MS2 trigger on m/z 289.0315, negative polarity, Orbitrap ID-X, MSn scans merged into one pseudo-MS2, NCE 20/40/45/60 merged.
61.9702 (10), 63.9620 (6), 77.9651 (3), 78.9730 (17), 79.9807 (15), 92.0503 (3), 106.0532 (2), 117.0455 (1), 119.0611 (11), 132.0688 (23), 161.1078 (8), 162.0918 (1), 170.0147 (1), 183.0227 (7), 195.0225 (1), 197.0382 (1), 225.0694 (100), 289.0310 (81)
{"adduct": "[M-H]-", "neutral_mass": "290.0395", "formula": "C10H14N2O4S2", "class": "Benzene and substituted derivatives / Sulfanilides", "smiles": "NS(=O)(=O)c1ccc(N2CCCCS2(=O)=O)cc1", "name": "sultiame"}
